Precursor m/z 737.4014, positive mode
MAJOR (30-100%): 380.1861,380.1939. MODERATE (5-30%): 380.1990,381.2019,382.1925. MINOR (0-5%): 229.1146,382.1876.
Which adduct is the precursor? [2M+Na]+. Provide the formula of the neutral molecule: C20H27N3O3. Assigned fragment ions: 380.1939 C20H27N3NaO3+. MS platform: Bruker timsTOF Pro 2. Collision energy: 40 eV. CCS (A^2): 280.8.
